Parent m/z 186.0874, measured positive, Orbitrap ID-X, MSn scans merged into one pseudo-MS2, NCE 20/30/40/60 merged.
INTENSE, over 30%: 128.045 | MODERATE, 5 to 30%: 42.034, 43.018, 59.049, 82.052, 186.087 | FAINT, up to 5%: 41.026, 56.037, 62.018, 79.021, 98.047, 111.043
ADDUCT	[M+H]+
CANDIDATE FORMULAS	C7H11N3O3 (+0.4 ppm), C5H13F2N3S (+1.6 ppm)
FORMULA	C7H11N3O3
FRAGMENTS	128.045 C4H6N3O2+; 82.052 C4H6N2+; 59.049 C3H7O+; 43.018 C2H3O+
CLASS	Imidazoles
NAME	Secnidazole
SMILES	Cc1ncc([N+](=O)[O-])n1CC(C)O
